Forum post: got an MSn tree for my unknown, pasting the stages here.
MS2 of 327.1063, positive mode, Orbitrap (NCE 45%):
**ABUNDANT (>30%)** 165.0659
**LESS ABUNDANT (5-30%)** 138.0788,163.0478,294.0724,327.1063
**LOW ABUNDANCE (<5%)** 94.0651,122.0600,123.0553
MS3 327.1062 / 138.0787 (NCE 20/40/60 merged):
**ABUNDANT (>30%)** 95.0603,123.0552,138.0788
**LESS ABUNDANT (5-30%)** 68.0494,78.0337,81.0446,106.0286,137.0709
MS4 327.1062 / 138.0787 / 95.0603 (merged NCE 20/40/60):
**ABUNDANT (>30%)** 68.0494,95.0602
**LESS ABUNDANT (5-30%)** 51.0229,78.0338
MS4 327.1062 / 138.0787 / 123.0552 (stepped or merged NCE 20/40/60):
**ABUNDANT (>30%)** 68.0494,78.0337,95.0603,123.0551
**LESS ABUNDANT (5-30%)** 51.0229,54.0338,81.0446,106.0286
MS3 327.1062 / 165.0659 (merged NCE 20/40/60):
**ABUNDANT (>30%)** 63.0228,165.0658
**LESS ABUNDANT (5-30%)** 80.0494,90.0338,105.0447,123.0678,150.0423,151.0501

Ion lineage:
C14H14F3N4O2+, minus C7H4F3N2O gives C7H10N2O+, minus C2H3O gives C5H7N2+
C14H14F3N4O2+, minus C7H4F3N2O gives C7H10N2O+, minus CH3 gives C6H7N2O+
C14H14F3N4O2+, minus C6H5F3N2 gives C8H9N2O2+
1. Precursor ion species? [M+H]+
2. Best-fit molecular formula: C14H13F3N4O2
3. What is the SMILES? FC(F)(F)c1cc(C(=O)NCc2ccnc(OC)c2)nc(C)n1
4. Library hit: N-[(2-Methoxypyridin-4-yl)methyl]-2-methyl-6-(trifluoromethyl)pyrimidine-4-carboxamide
